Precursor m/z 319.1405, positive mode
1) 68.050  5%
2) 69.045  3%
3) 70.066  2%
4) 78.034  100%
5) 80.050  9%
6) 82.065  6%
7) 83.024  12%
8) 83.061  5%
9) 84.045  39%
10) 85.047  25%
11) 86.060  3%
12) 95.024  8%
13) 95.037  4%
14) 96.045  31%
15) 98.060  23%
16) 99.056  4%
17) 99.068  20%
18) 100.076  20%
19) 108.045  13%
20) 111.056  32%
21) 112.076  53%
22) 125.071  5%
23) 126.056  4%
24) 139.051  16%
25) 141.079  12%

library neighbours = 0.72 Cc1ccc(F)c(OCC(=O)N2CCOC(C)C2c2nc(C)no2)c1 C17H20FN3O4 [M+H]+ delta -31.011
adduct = [M+H]+
candidate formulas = C15H18N4O4 (+1.3 ppm), C13H23N2O5P (-3.9 ppm), C15H18F4N2O (-7.2 ppm), C10H24F2N4OS2 (-8.6 ppm); 44 CHNOPSFCl formulas within 10 ppm
formula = C15H18N4O4
precursor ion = C15H19N4O4+
smiles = Cc1noc(C2C(C)OCCN2C(=O)COc2cccnc2)n1
name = 1-[(2R,3S)-2-methyl-3-(3-methyl-1,2,4-oxadiazol-5-yl)morpholin-4-yl]-2-(pyridin-3-yloxy)ethan-1-one
instrument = Bruker timsTOF Pro 2
collision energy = 60 eV
ccs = 169.9
